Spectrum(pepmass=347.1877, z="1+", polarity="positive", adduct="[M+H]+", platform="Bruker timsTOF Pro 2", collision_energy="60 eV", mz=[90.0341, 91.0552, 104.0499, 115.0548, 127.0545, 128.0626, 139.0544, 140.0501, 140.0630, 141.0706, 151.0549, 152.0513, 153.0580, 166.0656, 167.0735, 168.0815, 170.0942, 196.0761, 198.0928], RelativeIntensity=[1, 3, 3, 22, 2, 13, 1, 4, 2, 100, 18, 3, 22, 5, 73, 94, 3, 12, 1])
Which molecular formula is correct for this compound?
C21H22N4O
Predicted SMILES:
Cc1nc(-c2ccccc2)ccc1C(=O)N1CCCC(n2cccn2)C1
